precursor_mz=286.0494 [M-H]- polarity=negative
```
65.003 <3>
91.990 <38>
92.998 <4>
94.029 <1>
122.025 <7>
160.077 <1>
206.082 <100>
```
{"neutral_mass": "287.0561", "formula": "C12H14ClNO5", "precursor_ion": "C12H13ClNO5-", "fragments": "206.082 C11H12NO3-; 122.025 C6H4NO2-; 92.998 C5HO2-; 65.003 C4HO-", "smiles": "O=C(O)CN(C(=O)c1ccc(Cl)o1)C1CCOCC1", "instrument": "Bruker timsTOF Pro 2", "collision_energy": "40 eV", "ccs": "166.1"}
